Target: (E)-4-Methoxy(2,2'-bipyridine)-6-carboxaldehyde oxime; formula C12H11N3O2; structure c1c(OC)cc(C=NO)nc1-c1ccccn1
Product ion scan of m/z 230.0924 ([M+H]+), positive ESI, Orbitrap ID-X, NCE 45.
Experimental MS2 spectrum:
strong (>30%): 186.0787
medium (5-30%): 119.0728 155.0602 156.0679 157.0759 185.0709 212.0820 230.0925
